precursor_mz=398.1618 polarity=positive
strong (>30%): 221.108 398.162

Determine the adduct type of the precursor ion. [M+H]+. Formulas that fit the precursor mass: C13H28N5O5PS (-0.9 ppm), C23H19N5O2 (+1.6 ppm), C16H29Cl2N3O4 (+2.5 ppm), C18H19F4N5O (+4.9 ppm); 53 CHNOPSFCl formulas within 5 ppm. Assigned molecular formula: C23H19N5O2. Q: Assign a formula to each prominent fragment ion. 221.108 C15H13N2+. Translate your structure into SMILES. O=C(NC(Cc1ccccc1)c1nc2ccccc2[nH]1)c1cc(-c2ccco2)[nH]n1. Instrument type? Orbitrap ID-X. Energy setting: 20% (normalized).
